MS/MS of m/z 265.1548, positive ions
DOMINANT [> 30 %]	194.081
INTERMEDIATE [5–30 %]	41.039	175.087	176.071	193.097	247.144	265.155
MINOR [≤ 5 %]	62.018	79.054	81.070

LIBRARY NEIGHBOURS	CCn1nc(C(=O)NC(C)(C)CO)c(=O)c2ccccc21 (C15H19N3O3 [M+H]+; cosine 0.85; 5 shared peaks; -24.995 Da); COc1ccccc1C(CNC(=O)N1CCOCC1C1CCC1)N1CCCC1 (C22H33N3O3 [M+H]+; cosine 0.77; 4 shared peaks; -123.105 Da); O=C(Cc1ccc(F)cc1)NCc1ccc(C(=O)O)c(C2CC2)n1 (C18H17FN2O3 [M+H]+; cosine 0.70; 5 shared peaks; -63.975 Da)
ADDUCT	[M+H]+
FORMULA	C14H20N2O3
SMILES	Cc1cc(=O)c(C(=O)NC(C)(C)CO)cn1C1CC1
INSTRUMENT	Orbitrap ID-X, MSn scans merged into one pseudo-MS2
COLLISION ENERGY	stepped or merged NCE 20/30/40/60
